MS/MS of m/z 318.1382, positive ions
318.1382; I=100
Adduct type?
[M+H]+
From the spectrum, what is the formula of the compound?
C15H19N5OS
Parent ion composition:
C15H20N5OS+
Instrument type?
Orbitrap ID-X
Which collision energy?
NCE 15%
